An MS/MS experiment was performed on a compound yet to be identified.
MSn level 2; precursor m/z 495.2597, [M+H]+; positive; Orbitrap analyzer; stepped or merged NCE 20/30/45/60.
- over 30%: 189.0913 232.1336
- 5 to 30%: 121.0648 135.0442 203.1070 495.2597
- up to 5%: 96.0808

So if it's [M+H]+, the molecule itself is 495.2597 - 1.0073 = 494.2524 Da.
Only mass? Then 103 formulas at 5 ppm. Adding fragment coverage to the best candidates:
C17H32F2N10O5 -0.2 ppm, 100%
C22H35ClN8O3 +0.7 ppm, 100%
C27H34N4O5 -1.0 ppm, 100%
Equal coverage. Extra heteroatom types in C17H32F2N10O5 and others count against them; C27H34N4O5 stands (-1.0 ppm, RDBE 13).
Fragment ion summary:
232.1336 C14H18NO2+, loss of C13H17N3O3
203.1070 C13H15O2+, loss of C14H20N4O3
189.0913 C12H13O2+, loss of C15H22N4O3
135.0442 C8H7O2+, loss of C19H28N4O3; methylenedioxybenzyl or methoxybenzoyl
121.0648 C8H9O+, loss of C19H26N4O4
Interpreted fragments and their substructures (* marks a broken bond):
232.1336 *CN1CCC(C(=O)c2ccc(OC)cc2)CC1
203.1070 *CCC(CC*)C(=O)c1ccc(OC)cc1
135.0442 *C(=O)c1ccc(OC)cc1
Annotated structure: NVP-TNKS656 (C27H34N4O5), COc1ccc(C(=O)C2CCN(CC(=O)N(Cc3nc4c(c(=O)[nH]3)COCC4)CC3CC3)CC2)cc1
